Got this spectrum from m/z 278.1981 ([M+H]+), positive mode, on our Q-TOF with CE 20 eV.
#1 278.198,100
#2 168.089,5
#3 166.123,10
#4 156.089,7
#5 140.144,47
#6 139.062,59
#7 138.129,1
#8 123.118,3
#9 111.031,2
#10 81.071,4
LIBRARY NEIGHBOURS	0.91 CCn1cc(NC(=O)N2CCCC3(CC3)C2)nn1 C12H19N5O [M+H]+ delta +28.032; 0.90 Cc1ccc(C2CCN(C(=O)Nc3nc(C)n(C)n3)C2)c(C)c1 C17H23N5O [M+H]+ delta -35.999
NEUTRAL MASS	277.1903
CANDIDATE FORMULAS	C14H23N5O (+2.0 ppm), C14H31NS2 (+3.7 ppm), C12H28N3O2P (-3.9 ppm); 6 CHNOPSFCl formulas within 10 ppm
FORMULA	C14H23N5O
PRECURSOR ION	C14H24N5O+
SMILES	CCn1cc(NC(=O)N2CCC(C)C3(CCC3)C2)nn1
NAME	N-(1-ethyl-1H-1,2,3-triazol-4-yl)-9-methyl-6-azaspiro[3.5]nonane-6-carboxamide
